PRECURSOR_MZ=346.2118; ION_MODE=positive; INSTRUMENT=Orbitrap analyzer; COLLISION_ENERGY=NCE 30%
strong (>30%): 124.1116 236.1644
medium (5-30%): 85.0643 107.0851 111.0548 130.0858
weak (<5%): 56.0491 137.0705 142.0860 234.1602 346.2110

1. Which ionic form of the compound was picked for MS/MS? [M+H]+
2. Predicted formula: C19H27N3O3
3. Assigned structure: Cc1cnc(OCC23CCCC2CN(C(=O)C2CCCCO2)C3)nc1
